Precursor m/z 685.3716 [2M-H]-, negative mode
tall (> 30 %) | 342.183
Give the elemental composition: C19H25N3O3. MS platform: Bruker timsTOF Pro 2. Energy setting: 20 eV. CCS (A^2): 263.3.
